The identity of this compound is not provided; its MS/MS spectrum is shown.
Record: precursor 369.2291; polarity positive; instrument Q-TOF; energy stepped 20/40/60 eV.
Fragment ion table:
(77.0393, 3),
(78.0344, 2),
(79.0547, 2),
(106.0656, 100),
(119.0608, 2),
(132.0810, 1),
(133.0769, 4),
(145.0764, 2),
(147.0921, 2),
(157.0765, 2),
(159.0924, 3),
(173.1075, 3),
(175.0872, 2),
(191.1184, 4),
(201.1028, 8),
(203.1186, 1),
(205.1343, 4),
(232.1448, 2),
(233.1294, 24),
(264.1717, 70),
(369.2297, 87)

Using [M+H]+, the arithmetic 369.2291 - 1.0073 gives 368.2218 Da for M.
Formula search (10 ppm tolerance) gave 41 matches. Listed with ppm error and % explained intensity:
C14H28N10S -0.2 ppm, 89%
C18H29FN4O3 -1.5 ppm, 93%
C21H28N4O2 +1.6 ppm, 97%
C18H32N4O2S -7.5 ppm, 93%
Highest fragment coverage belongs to C21H28N4O2, which deviates by +1.6 ppm and has RDBE 10.
Annotated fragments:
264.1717 C14H22N3O2+, loss of C7H7N
233.1294 C13H17N2O2+, loss of C8H12N2
201.1028 C12H13N2O+, loss of C9H16N2O
191.1184 C11H15N2O+, loss of C10H14N2O
106.0656 C7H8N+, loss of C14H21N3O2
Proposed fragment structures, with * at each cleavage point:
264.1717 *N(C)C(=O)C1C2CCC1(c1ccnn1CCOC)C2
233.1294 *C(=O)C1C2CCC1(c1ccnn1CCOC)C2
201.1028 *CCn1nccc1C12CCC(C1)C2C(*)=O
106.0656 *CCc1ccncc1
In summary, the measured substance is COCCn1nccc1C12CCC(C1)C2C(=O)N(C)CCc1ccncc1, of composition C21H28N4O2.
Without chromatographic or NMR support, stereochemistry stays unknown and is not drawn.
